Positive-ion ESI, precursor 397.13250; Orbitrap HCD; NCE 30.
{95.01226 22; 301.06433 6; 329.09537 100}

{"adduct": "[M+H]+", "formula": "C20H20N4O3S", "fragments": "329.09537 C17H17N2O3S+, 301.06433 C15H13N2O3S+, 95.01226 C5H3O2+", "smiles": "CCOc1ccc2nc(N(CCCn3ccnc3)C(=O)c3ccco3)sc2c1"}
